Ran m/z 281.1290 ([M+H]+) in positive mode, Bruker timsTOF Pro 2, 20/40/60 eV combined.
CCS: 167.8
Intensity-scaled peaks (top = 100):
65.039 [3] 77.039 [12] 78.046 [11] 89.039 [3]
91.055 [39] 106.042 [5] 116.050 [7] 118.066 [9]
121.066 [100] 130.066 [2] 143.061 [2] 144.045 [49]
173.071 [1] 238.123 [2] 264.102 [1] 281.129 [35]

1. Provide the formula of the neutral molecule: C17H16N2O2
2. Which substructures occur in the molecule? amide, methoxy, benzene ring, indole
3. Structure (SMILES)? COc1cccc(CNC(=O)c2c[nH]c3ccccc23)c1
